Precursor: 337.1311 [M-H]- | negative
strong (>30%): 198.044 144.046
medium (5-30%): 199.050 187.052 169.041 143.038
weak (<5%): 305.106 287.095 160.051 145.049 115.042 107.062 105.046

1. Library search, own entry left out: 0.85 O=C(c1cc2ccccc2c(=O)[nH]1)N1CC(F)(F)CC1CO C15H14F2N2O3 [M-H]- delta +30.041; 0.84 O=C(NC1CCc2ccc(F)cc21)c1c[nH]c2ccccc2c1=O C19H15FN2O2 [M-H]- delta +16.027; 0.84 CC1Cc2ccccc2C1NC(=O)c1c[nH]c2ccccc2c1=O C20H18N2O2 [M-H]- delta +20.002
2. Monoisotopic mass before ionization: 338.1379
3. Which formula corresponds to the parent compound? C18H18N4O3
4. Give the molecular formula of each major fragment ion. 198.044 C11H6N2O2-; 187.052 C10H7N2O2-; 144.046 C9H6NO-
5. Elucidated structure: C1(c2ncc[nH]2)CC(OC)CN1C(=O)c1cc(=O)c2ccccc2[nH]1
6. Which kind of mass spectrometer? Bruker timsTOF Pro 2
7. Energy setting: 40 eV
8. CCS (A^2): 179.5
